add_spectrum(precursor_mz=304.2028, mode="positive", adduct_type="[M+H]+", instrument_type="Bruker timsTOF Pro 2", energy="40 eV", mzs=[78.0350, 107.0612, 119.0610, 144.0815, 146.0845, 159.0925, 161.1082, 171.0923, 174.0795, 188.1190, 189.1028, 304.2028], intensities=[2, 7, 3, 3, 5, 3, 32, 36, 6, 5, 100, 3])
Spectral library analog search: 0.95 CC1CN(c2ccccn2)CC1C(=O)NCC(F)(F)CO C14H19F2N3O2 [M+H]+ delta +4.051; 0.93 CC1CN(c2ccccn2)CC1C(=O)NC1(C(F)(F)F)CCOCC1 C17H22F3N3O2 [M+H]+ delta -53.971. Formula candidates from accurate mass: C10H25N9S (+0.5 ppm), C14H26FN3O3 (-1.0 ppm), C15H30NO3P (-2.7 ppm), C17H25N3O2 (+2.8 ppm), C10H22FN9O (+7.9 ppm); 11 CHNOPSFCl formulas within 10 ppm. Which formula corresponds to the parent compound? C17H25N3O2. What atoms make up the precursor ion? C17H26N3O2+. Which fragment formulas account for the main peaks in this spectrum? 189.1028 C11H13N2O+; 174.0795 C10H10N2O+; 171.0923 C11H11N2+; 161.1082 C10H13N2+; 107.0612 C6H7N2+. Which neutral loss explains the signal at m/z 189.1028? C6H13NO. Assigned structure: CC1CN(c2ccccn2)CC1C(=O)NCC1(CO)CCC1. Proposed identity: (3S,4S)-N-{[1-(hydroxymethyl)cyclobutyl]methyl}-4-methyl-1-(pyridin-2-yl)pyrrolidine-3-carboxamide.
